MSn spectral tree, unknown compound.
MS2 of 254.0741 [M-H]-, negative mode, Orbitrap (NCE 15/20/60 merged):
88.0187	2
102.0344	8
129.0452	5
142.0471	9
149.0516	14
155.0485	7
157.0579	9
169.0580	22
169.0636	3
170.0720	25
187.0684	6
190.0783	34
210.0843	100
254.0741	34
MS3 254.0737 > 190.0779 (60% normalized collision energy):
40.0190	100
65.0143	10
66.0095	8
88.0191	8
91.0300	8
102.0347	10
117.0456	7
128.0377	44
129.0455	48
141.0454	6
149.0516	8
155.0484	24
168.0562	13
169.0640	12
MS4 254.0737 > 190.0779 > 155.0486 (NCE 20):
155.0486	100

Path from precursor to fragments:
C11H10F2N3O2- -(CHFO2)-> C10H9FN3- -(CH4F)-> C9H5N3-
What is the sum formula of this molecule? C11H11F2N3O2. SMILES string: Cc1cc(C(F)F)c2c(C)nn(CC(=O)O)c2n1.
